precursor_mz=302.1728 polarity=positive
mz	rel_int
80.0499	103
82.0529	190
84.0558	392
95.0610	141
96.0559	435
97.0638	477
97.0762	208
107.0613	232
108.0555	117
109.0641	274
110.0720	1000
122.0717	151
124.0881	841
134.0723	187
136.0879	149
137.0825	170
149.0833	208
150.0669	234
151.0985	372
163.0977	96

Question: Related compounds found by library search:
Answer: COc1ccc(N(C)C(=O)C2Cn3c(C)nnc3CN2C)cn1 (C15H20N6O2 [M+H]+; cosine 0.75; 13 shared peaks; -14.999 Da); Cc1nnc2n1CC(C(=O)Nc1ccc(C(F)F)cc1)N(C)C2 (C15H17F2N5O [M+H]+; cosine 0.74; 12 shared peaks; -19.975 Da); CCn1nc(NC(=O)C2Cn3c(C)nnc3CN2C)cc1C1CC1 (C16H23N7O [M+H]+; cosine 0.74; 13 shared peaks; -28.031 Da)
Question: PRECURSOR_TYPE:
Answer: [M+H]+
Question: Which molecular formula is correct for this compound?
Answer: C14H19N7O
Question: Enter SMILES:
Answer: n1nc2n(c1C)CC(C(=O)Nc1cnc(CC)nc1)N(C)C2
Question: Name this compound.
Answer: N-(2-ethylpyrimidin-5-yl)-3,7-dimethyl-5H,6H,7H,8H-[1,2,4]triazolo[4,3-a]pyrazine-6-carboxamide
Question: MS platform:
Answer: Bruker timsTOF Pro 2
Question: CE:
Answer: 60 eV
Question: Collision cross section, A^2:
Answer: 178.9
